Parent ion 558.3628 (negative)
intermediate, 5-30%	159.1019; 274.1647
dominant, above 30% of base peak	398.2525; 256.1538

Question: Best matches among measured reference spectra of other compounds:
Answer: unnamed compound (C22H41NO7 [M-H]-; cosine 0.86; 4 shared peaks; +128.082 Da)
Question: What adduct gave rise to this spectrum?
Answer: [M-H]-
Question: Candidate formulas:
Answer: C31H47F2N5O2 (+0.5 ppm), C26H50F5N5S (-1.1 ppm), C27H55F2NO6S (-3.1 ppm), C29H53NO9 (-3.5 ppm); 60 CHNOPSFCl formulas within 5 ppm
Question: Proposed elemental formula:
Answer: C29H53NO9
Question: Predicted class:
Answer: Organic acids and derivatives > Carboxylic acids and derivatives > Amino acids, peptides, and analogues
Question: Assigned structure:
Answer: CC(C)CCCCC(CC(=O)NC(CO)C(=O)O)OC(=O)CC(CCC(C)C)OC(=O)CC(O)CCC(C)C
Question: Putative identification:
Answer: 3-hydroxy-2-[3-[3-(3-hydroxy-6-methylheptanoyl)oxy-6-methylheptanoyl]oxy-8-methylnonanoyl]amino]propanoic acid
Question: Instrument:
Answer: Orbitrap ID-X
Question: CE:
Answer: NCE 20
